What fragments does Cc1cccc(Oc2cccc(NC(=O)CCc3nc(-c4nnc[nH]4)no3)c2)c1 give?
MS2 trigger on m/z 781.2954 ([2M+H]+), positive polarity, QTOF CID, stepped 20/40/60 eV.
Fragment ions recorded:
strong (>30%): 391.152 192.052
medium (5-30%): 164.057 110.046 121.051 373.142
